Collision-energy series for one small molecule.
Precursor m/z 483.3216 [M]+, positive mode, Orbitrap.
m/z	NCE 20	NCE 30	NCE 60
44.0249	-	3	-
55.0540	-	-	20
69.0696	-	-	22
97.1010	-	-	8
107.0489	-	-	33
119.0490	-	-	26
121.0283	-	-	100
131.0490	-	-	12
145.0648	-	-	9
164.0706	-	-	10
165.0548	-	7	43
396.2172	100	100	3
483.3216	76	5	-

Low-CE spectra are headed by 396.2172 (C24H30NO4+); high-CE spectra are headed by 121.0283 (C7H5O2+).
What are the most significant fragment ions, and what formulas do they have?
396.2172 C24H30NO4+; 164.0706 C9H10NO2+; 131.0490 C9H7O+; 121.0283 C7H5O2+; 119.0490 C8H7O+; 107.0489 C7H7O+; 69.0696 C5H9+; 55.0540 C4H7+
Give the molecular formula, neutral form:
C29H43N2O4+
Q: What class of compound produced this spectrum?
Anilides
Please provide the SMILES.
c1ccc(OCCCCCCCC)c(C(=O)Nc2ccc(C(=O)OCC[N+](C)(CC)CC)cc2)c1
Structure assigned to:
Otilonium
